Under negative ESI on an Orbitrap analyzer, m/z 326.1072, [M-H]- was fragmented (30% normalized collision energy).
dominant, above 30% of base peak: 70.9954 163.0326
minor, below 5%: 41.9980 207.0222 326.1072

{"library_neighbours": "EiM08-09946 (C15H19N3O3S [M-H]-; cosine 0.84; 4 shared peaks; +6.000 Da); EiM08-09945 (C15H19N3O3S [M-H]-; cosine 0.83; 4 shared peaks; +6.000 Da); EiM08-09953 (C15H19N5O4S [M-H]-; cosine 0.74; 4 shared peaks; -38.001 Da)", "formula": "C16H17N5OS", "smiles": "C1c2ccnn2CCC1NC(=O)c1sc(-n2cccc2)nc1C"}
